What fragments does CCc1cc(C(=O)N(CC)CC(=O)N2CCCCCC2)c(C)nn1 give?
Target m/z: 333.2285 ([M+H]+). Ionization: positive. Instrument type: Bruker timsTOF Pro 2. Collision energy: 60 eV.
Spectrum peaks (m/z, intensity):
77.0389 99; 91.0544 80; 93.0454 80 "C5H5N2+"; 107.0606 34 "C6H7N2+"; 121.0767 100 "C7H9N2+"; 122.0841 74 "C7H10N2+"; 123.0921 67 "C7H11N2+"; 149.0716 31 "C8H9N2O+"
Ion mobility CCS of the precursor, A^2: 183.3
